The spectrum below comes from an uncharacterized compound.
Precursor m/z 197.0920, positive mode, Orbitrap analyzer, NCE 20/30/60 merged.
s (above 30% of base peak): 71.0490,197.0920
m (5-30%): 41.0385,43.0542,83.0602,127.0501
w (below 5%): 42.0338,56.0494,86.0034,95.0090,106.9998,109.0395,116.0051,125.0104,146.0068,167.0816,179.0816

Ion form [M+H]+; neutral M computed as 197.0920 - 1.0073 = 196.0847.
Filtering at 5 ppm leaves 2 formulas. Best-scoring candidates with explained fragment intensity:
C9H12N2O3 -0.4 ppm, 90%
C7H14F2N2S +0.8 ppm, 35%
m/z 71.0490 cannot arise from C7H14F2N2S, but from C9H12N2O3 it is readily C4H7O+.
Of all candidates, C9H12N2O3 explains the product ions best (-0.4 ppm, RDBE 5).
Fragments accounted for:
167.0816 C8H11N2O2+, loss of formaldehyde (CH2O)
127.0501 C5H7N2O2+, loss of C4H6O
83.0602 C4H7N2+, loss of C5H6O3
71.0490 C4H7O+, loss of C5H6N2O2
43.0542 C3H7+, loss of C6H6N2O3
41.0385 C3H5+, loss of C6H8N2O3
Compound: Cc1nn(C2CCOC2)cc1C(=O)O; Formula: C9H12N2O3
